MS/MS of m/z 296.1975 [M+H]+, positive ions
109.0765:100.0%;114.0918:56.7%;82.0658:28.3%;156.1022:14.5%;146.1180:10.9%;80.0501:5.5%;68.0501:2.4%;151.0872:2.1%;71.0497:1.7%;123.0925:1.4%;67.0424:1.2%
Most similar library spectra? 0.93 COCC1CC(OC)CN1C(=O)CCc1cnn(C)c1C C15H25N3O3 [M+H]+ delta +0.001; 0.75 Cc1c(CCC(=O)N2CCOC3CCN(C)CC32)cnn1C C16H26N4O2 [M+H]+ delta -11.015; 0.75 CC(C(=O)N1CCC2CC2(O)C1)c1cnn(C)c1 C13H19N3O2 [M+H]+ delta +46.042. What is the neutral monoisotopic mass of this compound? 295.1896. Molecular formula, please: C15H25N3O3. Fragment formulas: 156.1022 C8H14NO2+, 146.1180 C7H16NO2+, 114.0918 C6H12NO+, 109.0765 C6H9N2+, 82.0658 C5H8N+, 80.0501 C5H6N+. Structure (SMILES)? COCC1CC(OC)CN1C(=O)CCc1c(C)n[nH]c1C. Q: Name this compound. 3-(3,5-dimethyl-1H-pyrazol-4-yl)-1-[(2S,4S)-4-methoxy-2-(methoxymethyl)pyrrolidin-1-yl]propan-1-one. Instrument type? Bruker timsTOF Pro 2. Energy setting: 40 eV. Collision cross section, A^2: 165.2.
